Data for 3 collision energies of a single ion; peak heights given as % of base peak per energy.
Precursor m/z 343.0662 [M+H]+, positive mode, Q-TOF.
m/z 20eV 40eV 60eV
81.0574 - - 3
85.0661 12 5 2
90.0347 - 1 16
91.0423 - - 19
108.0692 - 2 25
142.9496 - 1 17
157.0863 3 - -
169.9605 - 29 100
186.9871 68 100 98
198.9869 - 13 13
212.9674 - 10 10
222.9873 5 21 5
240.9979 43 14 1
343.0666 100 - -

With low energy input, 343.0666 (C14H20BrN2O3+) is the prominent product ion; with high energy input, 169.9605 (C6H5BrN+) is.
Fragments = 240.9979 C9H10BrN2O+; 222.9873 C9H8BrN2+; 198.9869 C7H8BrN2+; 186.9871 C6H8BrN2+; 169.9605 C6H5BrN+; 108.0692 C6H8N2+; 91.0423 C6H5N+; 90.0347 C6H4N+
Formula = C14H19BrN2O3
Smiles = Cc1cc(NC(=O)CCOCC2CCCO2)ncc1Br
